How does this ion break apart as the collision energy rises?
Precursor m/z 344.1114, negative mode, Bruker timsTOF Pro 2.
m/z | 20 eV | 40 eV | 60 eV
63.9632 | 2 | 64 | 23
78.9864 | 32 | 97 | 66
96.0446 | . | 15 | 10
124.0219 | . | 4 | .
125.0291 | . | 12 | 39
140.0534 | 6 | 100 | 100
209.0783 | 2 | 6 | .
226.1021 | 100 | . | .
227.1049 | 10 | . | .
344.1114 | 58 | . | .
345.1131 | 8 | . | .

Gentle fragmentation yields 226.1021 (C10H16N3OS-) as the main ion, while stronger fragmentation makes 140.0534 (C7H10NS-) the main ion.
{"adduct": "[M-H]-", "formula": "C14H23N3O3S2", "smiles": "CC(NC(=O)NC1CCS(=O)(=O)C1)c1nc(C(C)(C)C)cs1"}
